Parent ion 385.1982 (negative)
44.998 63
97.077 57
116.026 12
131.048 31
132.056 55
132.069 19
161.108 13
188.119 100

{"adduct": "[M+HCOO]-", "neutral_mass": "340.2012", "formula": "C18H24N6O", "fragments": "188.119 C11H14N3-, 132.056 C7H6N3-, 131.048 C7H5N3-, 97.077 C5H9N2-", "smiles": "CCC(C)n1ncc2c(C(=O)Nc3c(C)nn(C)c3C)cc(C)nc21", "name": "1-(butan-2-yl)-6-methyl-N-(1,3,5-trimethyl-1H-pyrazol-4-yl)-1H-pyrazolo[3,4-b]pyridine-4-carboxamide", "instrument": "Orbitrap ID-X", "collision_energy": "NCE 60%"}
